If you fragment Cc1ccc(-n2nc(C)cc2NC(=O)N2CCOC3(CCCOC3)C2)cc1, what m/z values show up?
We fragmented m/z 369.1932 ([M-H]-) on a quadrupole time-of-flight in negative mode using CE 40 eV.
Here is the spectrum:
m/z 69.036; 5 | 96.082; 64 | 99.046; 100 | 108.082; 11 | 126.092; 7 | 128.071; 2 | 186.104; 66 | 212.083; 26 | 269.141; 4 | 369.194; 36
Ion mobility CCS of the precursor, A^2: 193.8
